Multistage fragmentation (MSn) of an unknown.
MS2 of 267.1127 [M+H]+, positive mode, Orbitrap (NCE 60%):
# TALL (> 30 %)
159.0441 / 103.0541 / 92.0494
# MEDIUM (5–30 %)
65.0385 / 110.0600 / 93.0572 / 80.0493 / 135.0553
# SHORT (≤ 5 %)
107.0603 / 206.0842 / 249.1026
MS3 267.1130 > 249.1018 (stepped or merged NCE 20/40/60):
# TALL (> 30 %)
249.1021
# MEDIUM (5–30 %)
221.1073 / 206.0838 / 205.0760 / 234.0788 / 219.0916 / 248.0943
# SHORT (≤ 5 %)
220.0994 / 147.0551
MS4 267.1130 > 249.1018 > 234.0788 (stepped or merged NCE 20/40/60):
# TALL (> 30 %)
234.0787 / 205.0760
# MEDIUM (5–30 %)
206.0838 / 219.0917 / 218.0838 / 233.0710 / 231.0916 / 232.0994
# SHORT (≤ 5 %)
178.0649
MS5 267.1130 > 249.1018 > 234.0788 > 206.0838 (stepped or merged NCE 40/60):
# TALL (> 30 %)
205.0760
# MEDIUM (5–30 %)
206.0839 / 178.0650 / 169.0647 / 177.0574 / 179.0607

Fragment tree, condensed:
C16H15N2O2+ -(H2O)-> C16H13N2O+ -(CH3)-> C15H10N2O+ -(CO)-> C14H10N2+
Give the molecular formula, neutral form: C16H14N2O2. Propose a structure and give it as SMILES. Cc1cccc2cc(C(=O)NCc3cccnc3)oc12.
